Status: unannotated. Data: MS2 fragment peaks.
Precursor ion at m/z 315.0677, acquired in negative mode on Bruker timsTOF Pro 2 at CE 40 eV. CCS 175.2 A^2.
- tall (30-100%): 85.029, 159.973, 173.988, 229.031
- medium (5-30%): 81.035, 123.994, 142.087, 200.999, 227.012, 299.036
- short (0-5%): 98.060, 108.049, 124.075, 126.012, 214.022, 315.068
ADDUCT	[M-H]-
FORMULA	C14H18Cl2N2O2
SMILES	CC(C)(O)C(=O)NC1CCN(c2ccc(Cl)cc2Cl)C1
